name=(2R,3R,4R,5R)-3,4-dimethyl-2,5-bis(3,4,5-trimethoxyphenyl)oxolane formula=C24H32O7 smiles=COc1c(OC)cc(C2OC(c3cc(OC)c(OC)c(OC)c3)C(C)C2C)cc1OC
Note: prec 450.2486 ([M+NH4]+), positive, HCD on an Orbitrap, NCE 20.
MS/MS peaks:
m/z=169.086, relInt=4 / m/z=181.086, relInt=17 / m/z=195.066, relInt=4 / m/z=195.102, relInt=7 / m/z=197.081, relInt=12 / m/z=209.118, relInt=6 / m/z=216.115, relInt=5 / m/z=225.113, relInt=3 / m/z=237.149, relInt=3 / m/z=247.133, relInt=100 /
m/z=265.144, relInt=45 / m/z=415.212, relInt=2
